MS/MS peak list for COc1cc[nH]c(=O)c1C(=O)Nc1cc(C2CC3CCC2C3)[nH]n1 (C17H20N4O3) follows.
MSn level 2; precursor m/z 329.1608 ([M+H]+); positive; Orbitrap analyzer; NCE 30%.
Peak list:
# major (>30%)
152.0343 [C7H6NO3+]	170.0449	178.1340 [C10H16N3+]
# minor (<5%)
311.1507 [C17H19N4O2+]	329.1612 [C17H21N4O3+]
